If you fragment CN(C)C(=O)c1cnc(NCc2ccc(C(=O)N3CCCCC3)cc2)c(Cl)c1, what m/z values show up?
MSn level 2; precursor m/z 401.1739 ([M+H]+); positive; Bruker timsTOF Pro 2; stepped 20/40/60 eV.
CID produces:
Peak m/z,Relative intensity
84.081,0.117
90.047,0.040
91.055,0.614
105.070,0.028
118.042,0.051
119.049,0.030
162.092,0.032
174.128,0.282
184.112,0.031
201.115,0.025
202.123,0.741
273.043,0.152
288.090,0.059
316.085,0.144
356.116,1.000
401.174,0.494
Collision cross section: 193.1
